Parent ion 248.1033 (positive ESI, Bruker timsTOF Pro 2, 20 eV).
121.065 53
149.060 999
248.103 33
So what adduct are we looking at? [M+H]+. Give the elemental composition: C12H13N3O3. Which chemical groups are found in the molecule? amide, benzene ring. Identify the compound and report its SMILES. CCOc1cccc(C(=O)Nc2nonc2C)c1.
